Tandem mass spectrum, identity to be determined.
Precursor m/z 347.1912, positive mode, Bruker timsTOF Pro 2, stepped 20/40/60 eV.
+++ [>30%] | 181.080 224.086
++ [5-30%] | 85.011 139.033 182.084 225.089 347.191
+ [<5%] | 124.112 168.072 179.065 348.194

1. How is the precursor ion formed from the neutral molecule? [M+H]+
2. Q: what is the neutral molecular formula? C18H26N4OS
3. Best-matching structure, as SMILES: C1C2CC=CCC2CN1C(=O)NCCc1csc(N2CCCC2)n1
